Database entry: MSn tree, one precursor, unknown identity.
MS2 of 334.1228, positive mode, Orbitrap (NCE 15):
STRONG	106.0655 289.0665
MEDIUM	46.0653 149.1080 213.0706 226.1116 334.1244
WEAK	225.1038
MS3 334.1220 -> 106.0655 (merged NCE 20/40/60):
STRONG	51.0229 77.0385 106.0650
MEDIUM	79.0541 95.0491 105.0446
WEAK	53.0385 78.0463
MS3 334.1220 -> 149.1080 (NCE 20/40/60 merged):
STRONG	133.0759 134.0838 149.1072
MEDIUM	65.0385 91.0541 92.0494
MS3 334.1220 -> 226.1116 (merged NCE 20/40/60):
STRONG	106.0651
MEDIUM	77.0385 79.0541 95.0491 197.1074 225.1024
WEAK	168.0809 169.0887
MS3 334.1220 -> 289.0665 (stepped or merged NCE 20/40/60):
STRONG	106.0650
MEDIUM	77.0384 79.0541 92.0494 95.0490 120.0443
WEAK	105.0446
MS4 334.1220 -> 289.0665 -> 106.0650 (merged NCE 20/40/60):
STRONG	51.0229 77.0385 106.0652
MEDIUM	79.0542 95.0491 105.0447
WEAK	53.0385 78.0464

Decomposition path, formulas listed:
C16H20N3O3S+ -(C9H12N2O3S)-> C7H8N+
C16H20N3O3S+ -(C2H6NO2S)-> C14H14N2O+
{"adduct": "[M+H]+", "formula": "C16H19N3O3S", "smiles": "CN(C)S(=O)(=O)N(CC(=O)Nc1ccccc1)c1ccccc1"}
